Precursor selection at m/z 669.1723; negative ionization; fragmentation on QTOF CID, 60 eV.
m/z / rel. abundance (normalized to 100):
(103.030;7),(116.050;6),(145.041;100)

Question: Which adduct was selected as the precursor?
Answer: [2M-H]-
Question: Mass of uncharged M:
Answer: 335.0906
Question: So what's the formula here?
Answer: C18H13N3O4
Question: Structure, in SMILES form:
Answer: O=C(O)C1CN(C(=O)c2cc(-c3ccncc3)on2)c2ccccc21
